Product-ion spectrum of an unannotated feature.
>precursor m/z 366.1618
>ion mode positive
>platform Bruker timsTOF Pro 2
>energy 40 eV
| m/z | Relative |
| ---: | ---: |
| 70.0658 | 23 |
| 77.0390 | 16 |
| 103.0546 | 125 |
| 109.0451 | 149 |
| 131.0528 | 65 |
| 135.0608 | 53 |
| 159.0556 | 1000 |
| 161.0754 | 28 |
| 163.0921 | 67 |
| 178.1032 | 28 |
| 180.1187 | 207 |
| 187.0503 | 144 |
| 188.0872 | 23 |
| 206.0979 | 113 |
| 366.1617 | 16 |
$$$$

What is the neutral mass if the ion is [M+H]+? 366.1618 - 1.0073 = 365.1545 Da.
73 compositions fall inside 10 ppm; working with C21H20FN3O2 (+1.6 ppm; RDBE 13).
The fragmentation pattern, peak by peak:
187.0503 C10H7N2O2+, loss of C11H14FN
180.1187 C11H15FN+, loss of C10H6N2O2
159.0556 C9H7N2O+, loss of C12H14FNO
109.0451 C7H6F+, loss of C14H15N3O2; fluorobenzyl
103.0546 C8H7+, loss of C13H14FN3O2
Which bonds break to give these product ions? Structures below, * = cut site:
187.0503 *C(=O)Cc1n[nH]c(=O)c2ccccc12
180.1187 *N1CCCC1Cc1cccc(F)c1
159.0556 *Cc1n[nH]c(=O)c2ccccc12
109.0451 *Cc1cccc(F)c1
Conclusion: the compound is O=C(Cc1n[nH]c(=O)c2ccccc12)N1CCCC1Cc1cccc(F)c1, formula C21H20FN3O2.
